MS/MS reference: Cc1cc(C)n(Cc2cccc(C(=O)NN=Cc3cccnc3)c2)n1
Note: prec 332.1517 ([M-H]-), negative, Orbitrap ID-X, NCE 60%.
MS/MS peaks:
41.9980,0.87 (CNO-)
81.0452,0.04 (C4H5N2-)
90.0343,0.03 (C6H4N-)
95.0608,1.00 (C5H7N2-)
102.0342,0.08 (C7H4N-)
116.0499,0.20 (C8H6N-)
118.0291,0.25 (C7H4NO-)
195.0793,0.03 (C12H9N3-)
209.0835,0.05
210.1027,0.14 (C13H12N3-)
